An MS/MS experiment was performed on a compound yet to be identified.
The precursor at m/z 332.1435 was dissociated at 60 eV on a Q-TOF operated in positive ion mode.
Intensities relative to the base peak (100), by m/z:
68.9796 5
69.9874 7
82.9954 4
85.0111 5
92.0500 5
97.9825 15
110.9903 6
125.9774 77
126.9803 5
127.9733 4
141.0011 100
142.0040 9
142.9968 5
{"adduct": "[M+H]+", "neutral_mass": "331.1354", "fragments": "141.0011 C6H5O2S+; 110.9903 C5H3OS+; 92.0500 C6H6N+; 85.0111 C4H5S+; 82.9954 C4H3S+; 69.9874 C3H2S+; 68.9796 C3HS+", "formula": "C17H21N3O2S", "groups": "amide; methoxy; secondary amine; pyridine; pyrrolidine; thiophene", "smiles": "C1(CN(Cc2cccnc2)C(=O)c2sccc2OC)CCNC1", "name": "3-methoxy-N-[(pyridin-3-yl)methyl]-N-[(pyrrolidin-3-yl)methyl]thiophene-2-carboxamide"}
